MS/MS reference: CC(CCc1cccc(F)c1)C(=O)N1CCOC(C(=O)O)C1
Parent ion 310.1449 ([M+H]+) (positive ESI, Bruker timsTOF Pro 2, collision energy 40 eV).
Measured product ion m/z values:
abundant: m/z 109.045 [C7H6F+]
less abundant: m/z 86.060 [C4H8NO+]
low abundance: m/z 132.066 [C5H10NO3+]	83.030
CCS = 163.7
